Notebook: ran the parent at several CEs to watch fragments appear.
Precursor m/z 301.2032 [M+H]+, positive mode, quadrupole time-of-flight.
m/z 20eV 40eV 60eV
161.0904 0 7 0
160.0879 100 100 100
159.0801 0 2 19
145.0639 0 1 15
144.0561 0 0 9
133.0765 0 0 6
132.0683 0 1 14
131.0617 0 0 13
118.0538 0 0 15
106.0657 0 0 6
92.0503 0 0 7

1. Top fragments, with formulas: 160.0879 C9H10N3+; 131.0617 C8H7N2+
2. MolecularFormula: C17H24N4O
3. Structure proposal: Cc1nn(C)c2ncc(CN3CCOC(C4CCC4)C3)cc12
